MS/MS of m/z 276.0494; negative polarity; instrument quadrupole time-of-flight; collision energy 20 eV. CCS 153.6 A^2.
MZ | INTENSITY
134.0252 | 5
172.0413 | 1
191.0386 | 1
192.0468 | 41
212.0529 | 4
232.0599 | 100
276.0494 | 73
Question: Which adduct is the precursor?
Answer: [M-H]-
Question: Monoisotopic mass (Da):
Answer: 277.0562
Question: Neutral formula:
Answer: C11H10F3NO4
Question: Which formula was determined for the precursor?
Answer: C11H9F3NO4-
Question: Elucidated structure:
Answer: CC(C(=O)Nc1ccc(O)c(C(=O)O)c1)C(F)(F)F
